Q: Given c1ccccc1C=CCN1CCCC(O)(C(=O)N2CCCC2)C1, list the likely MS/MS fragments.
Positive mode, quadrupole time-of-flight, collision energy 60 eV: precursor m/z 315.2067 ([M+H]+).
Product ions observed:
91.054	55
115.055	100
117.070	70
CCS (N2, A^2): 182.1
